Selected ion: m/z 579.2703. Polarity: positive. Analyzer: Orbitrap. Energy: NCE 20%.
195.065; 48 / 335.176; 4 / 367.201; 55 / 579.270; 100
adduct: [M+H]+
formula: C32H38N2O8
fragments: 367.201 C22H27N2O3+; 335.176 C21H23N2O2+; 195.065 C10H11O4+
rdbe: 15
smiles: C1(OC(=O)c2cc(OC)c(OC)c(OC)c2)CC2CN3CCc4c([nH]c5ccccc45)C3CC2C(C(=O)OC)C1OC
name: Deserpidine
main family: Apocynaceae
